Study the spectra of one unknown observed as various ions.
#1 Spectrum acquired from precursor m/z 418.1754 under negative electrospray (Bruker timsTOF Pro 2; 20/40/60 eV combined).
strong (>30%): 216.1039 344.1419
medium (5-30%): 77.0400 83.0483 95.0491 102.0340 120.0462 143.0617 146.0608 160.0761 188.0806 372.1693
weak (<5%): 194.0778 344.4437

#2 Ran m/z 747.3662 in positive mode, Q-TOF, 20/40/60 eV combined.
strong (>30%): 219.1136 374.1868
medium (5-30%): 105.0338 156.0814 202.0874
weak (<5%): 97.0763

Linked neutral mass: 373.1772 from 418.1754 as [M+HCOO]-, 373.1795 from 747.3662 as [2M+H]+
{"formula": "C23H23N3O2", "fragments": "from the [2M+H]+ precursor, 374.1868 C23H24N3O2+; 219.1136 C12H15N2O2+; 202.0874 C12H12NO2+; 156.0814 C11H10N+; 105.0338 C7H5O+", "smiles": "N#Cc1ccc(C2(NC(=O)C3CCN(C(=O)c4ccccc4)C3)CCC2)cc1"}
